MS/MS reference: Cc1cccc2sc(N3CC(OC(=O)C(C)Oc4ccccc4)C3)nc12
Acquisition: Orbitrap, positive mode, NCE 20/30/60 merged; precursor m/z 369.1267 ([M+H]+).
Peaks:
strong (>30%): 221.0742 [C11H13N2OS+] 203.0635 [C11H11N2S+]
medium (5-30%): 369.1264 [C20H21N2O3S+] 191.0633 [C10H11N2S+] 177.0478 [C9H9N2S+] 176.0526 [C10H10NS+] 163.0447 150.0369 [C8H8NS+]
